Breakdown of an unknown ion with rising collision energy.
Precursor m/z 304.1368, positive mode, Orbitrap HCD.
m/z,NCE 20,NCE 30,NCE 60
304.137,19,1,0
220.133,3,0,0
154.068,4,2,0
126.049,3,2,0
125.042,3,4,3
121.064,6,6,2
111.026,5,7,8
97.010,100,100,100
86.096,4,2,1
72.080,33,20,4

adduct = [M+H]+
formula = C17H21NO2S
smiles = c1sccc1CN(CCC)C(=O)C(C)Oc1ccccc1
